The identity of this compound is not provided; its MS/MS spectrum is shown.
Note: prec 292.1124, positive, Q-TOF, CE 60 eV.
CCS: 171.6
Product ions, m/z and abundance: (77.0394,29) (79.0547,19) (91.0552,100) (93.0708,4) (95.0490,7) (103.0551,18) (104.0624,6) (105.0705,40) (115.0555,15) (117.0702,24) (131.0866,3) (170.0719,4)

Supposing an [M+H]+ ion, M works out to 292.1124 - 1.0073 = 291.1051 Da.
The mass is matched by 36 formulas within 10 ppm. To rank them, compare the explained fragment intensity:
C12H11F2N7 +2.5 ppm, 100%
C14H17N3O2S +3.4 ppm, 100%
C11H13N7O3 -9.8 ppm, 100%
Coverage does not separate C14H17N3O2S from C12H11F2N7; the formula is C14H17N3O2S (+3.4 ppm, RDBE 8).
Subformula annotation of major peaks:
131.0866 C10H11+, loss of C4H7N3O2S
117.0702 C9H9+, loss of C5H9N3O2S
115.0555 C9H7+, loss of C5H11N3O2S
105.0705 C8H9+, loss of C6H9N3O2S
104.0624 C8H8+, loss of C6H10N3O2S
103.0551 C8H7+, loss of C6H11N3O2S
91.0552 C7H7+, loss of C7H11N3O2S; benzyl/tropylium
79.0547 C6H7+, loss of C8H11N3O2S
77.0394 C6H5+, loss of C8H13N3O2S; phenyl
Putative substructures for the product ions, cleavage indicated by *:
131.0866 *c1ccc(C(C)CC)cc1
105.0705 *c1ccc(C(*)C)cc1
104.0624 *c1ccc(C(*)C)cc1
103.0551 *c1ccc(C(*)C)cc1
Answer: 4-(butan-2-yl)-N-(pyrazin-2-yl)benzene-1-sulfonamide; C14H17N3O2S; n1ccncc1NS(=O)(=O)c1ccc(C(C)CC)cc1
